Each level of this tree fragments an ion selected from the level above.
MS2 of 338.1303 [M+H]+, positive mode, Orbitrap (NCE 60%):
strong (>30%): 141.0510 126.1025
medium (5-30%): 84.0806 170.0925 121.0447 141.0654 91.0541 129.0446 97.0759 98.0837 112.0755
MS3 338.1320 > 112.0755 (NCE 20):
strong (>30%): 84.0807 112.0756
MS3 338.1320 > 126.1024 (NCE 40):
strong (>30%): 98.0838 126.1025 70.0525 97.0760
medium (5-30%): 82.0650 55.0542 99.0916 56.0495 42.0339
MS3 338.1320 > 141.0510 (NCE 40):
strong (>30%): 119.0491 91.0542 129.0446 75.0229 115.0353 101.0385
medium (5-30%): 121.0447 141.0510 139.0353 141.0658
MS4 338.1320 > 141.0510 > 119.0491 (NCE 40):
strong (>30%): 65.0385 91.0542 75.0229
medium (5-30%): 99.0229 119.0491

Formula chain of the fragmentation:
C16H18F2N3O3+ -(C10H8F2N2O2)-> C6H10NO+
C16H18F2N3O3+ -(C10H6F2O3)-> C6H12N3+
C16H18F2N3O3+ -(C8H11N3O3)-> C8H7F2+
Q: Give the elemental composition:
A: C16H17F2N3O3
Q: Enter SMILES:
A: C(Cc1cccc(F)c1F)C(=O)N1CCCC(c2n[nH]c(=O)o2)C1
